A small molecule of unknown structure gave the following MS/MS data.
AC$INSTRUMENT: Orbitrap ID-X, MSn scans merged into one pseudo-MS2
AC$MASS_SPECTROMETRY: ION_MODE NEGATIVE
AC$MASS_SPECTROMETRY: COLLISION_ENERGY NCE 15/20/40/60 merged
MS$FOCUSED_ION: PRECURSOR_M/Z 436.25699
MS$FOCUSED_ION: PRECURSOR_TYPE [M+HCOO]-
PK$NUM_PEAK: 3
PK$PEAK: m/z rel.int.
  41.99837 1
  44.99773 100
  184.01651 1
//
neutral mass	391.2583
formula	C20H33N5O3
smiles	CCC1(C)CN(C(=O)NCC2CC(=O)N(CCOC)C2c2cnn(C)c2C)C1
